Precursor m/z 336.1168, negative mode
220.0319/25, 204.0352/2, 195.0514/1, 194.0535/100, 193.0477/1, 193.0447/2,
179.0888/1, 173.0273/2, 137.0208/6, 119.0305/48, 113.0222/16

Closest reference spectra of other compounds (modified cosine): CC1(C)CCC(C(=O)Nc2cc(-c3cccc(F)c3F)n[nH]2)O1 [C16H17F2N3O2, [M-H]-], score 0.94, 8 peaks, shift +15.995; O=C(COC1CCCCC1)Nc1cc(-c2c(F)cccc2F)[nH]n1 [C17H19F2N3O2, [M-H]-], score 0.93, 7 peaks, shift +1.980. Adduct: [M-H]-. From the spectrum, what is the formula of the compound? C16H17F2N3O3. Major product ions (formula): 194.0535 C9H6F2N3-; 113.0222 C6H3F2-. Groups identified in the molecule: amide; benzene ring; pyrazole; aryl fluoride. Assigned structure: O=C(COCC1CCCO1)Nc1cc(-c2c(F)cccc2F)[nH]n1. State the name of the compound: N-[5-(2,6-difluorophenyl)-1H-pyrazol-3-yl]-2-[(oxolan-2-yl)methoxy]acetamide. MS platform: Bruker timsTOF Pro 2. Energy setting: 60 eV. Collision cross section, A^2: 182.2.
